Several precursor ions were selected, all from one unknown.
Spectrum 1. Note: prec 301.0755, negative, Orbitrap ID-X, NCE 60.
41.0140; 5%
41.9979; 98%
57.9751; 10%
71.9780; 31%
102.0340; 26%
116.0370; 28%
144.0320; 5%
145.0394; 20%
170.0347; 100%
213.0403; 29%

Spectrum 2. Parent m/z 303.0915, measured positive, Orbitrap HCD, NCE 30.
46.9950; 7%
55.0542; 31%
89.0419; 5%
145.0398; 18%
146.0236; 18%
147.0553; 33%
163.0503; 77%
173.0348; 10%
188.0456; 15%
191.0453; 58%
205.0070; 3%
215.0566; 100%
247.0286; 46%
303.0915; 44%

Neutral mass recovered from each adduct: 302.0828 from 301.0755 as [M-H]-, 302.0842 from 303.0915 as [M+H]+.
1. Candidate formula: C14H14N4O2S
2. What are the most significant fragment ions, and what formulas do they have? from the [M+H]+ precursor, 247.0286 C10H7N4O2S+, 215.0566 C10H7N4O2+, 89.0419 C4H9S+, 55.0542 C4H7+, 46.9950 CH3S+
3. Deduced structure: CCCCSc1nc(=O)c2nc3ccccc3c(=O)n2[nH]1
